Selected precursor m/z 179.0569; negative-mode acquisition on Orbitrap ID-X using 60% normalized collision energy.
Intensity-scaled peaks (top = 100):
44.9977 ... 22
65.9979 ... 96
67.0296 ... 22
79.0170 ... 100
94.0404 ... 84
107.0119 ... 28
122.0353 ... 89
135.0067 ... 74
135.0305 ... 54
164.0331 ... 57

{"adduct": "[M-H]-", "neutral_mass": "180.0647", "precursor_ion": "C7H7N4O2-", "fragments": "164.0331 C6H4N4O2-; 135.0305 C5H3N4O-; 135.0067 C5HN3O2-", "neutral_losses": "CH3 (a methyl radical) to 164.0331", "formula": "C7H8N4O2", "rdbe": "6", "class": "Organoheterocyclic compounds > Imidazopyrimidines > Purines and purine derivatives", "np_class": "Alkaloids; Pseudoalkaloids; Purine alkaloids", "groups": "imidazole; pyrimidine", "smiles": "Cn1c(=O)c2[nH]cnc2n(C)c1=O", "name": "theophylline", "reported_from": "Paullinia cupana, Ilex paraguariensis, Theobroma cacao and others"}
